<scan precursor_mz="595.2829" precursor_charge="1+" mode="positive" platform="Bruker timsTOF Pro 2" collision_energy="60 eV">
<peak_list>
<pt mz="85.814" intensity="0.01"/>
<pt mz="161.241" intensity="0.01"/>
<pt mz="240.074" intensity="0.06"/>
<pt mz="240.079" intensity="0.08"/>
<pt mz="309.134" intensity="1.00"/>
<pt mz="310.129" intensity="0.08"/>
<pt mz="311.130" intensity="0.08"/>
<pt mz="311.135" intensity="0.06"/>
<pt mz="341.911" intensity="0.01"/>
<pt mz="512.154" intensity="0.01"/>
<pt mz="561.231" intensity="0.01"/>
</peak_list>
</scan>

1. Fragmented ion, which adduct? [2M+Na]+
2. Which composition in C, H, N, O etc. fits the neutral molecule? C12H22N4O2S
